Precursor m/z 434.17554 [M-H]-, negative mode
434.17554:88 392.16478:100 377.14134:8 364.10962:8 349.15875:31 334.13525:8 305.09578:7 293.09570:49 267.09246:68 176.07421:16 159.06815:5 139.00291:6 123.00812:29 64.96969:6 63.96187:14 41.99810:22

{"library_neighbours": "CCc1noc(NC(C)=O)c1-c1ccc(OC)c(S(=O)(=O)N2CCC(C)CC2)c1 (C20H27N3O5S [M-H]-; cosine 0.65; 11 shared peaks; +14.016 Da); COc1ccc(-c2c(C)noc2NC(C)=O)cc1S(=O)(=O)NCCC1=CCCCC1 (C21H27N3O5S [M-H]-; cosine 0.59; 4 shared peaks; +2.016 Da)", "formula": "C21H29N3O5S", "fragments": "392.16478 C19H26N3O4S-, 349.15875 C18H25N2O3S-, 293.09570 C14H17N2O3S-", "diagnostic_ions": "41.99810 = cyanate", "name": "N-{4-[3-(CYCLOHEPTYLSULFAMOYL)-4-METHOXYPHENYL]-3-ETHYL-1,2-OXAZOL-5-YL}ACETAMIDE", "smiles": "CCc1noc(NC(C)=O)c1-c1ccc(OC)c(S(=O)(=O)NC2CCCCCC2)c1", "instrument": "Orbitrap ID-X", "collision_energy": "NCE 20/30/45/60 merged"}
